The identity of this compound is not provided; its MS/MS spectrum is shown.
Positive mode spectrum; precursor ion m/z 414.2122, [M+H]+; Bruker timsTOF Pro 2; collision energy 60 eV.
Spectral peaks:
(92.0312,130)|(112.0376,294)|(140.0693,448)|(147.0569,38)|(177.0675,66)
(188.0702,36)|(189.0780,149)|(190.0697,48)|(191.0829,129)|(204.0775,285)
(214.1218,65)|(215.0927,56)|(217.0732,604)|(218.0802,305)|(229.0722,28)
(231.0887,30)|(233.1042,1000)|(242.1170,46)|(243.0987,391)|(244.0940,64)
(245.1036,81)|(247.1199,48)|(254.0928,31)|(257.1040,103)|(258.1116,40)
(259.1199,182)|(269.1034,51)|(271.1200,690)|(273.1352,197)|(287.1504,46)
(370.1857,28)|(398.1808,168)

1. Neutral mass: 413.2039
2. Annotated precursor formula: C19H27F3N5O2+
3. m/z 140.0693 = C5H9F3N+
4. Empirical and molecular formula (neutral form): C19H26F3N5O2
5. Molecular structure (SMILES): O(C)c1cc2c(N)nc(N3CCC(CN(CC)CC(F)(F)F)C3)nc2cc1OC
6. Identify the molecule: 2-(3-{[ethyl(2,2,2-trifluoroethyl)amino]methyl}pyrrolidin-1-yl)-6,7-dimethoxyquinazolin-4-amine
